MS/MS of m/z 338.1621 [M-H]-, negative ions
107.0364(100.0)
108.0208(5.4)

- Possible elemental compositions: C18H21N5O2 (-0.4 ppm), C13H21F4N5O (+3.4 ppm), C12H23F2N5O4 (-7.2 ppm); 29 CHNOPSFCl formulas within 10 ppm
- Elemental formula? C18H21N5O2
- Which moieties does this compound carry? alcohol, tertiary amine, benzene ring, piperidine, imidazole
- Proper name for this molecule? 1-benzyl-3-{[3-(1H-imidazol-2-yl)-1,2,4-oxadiazol-5-yl]methyl}piperidin-3-ol
- Proposed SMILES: C(c1nc(-c2ncc[nH]2)no1)C1(O)CCCN(Cc2ccccc2)C1
- Instrument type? Bruker timsTOF Pro 2
- Which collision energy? 40 eV
- Collision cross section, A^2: 181.6
